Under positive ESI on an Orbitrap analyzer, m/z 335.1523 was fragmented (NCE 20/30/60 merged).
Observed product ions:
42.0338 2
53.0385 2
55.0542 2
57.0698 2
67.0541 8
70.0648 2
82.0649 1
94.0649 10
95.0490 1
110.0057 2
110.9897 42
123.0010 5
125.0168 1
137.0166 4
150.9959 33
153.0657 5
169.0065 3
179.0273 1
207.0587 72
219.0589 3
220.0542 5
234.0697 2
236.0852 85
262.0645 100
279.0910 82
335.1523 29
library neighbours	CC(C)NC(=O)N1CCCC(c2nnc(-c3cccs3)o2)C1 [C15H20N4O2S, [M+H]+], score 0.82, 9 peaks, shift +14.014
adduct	[M+H]+
neutral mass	334.1463
candidate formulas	C11H23ClN8S (-1.4 ppm), C16H22N4O2S (-4.0 ppm), C13H23ClF4N2O (+4.5 ppm), C17H28Cl2O2 (-4.8 ppm); 27 CHNOPSFCl formulas within 5 ppm
formula	C16H22N4O2S
neutral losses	C4H8 (butene) to 279.0910
smiles	CC(C)(C)NC(=O)N1CCCC(c2nnc(-c3ccsc3)o2)C1
